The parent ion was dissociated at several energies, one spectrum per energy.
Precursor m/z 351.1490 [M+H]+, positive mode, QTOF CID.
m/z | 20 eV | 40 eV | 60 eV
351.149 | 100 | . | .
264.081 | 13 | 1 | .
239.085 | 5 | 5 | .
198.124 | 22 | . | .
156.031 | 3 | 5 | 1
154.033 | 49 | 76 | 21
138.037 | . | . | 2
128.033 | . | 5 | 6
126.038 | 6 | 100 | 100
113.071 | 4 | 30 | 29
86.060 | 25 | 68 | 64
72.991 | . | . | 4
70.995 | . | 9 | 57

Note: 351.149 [C16H23N4O3S+] is the top peak at low CE, replaced by 126.038 [C6H8NS+] once the energy is high.
1. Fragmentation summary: 198.124 C9H16N3O2+, 154.033 C7H8NOS+, 126.038 C6H8NS+, 113.071 C5H9N2O+, 86.060 C4H8NO+
2. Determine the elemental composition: C16H22N4O3S
3. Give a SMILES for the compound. CCc1nc(CC(=O)N2CCOCC2c2nnc(C(C)C)o2)cs1
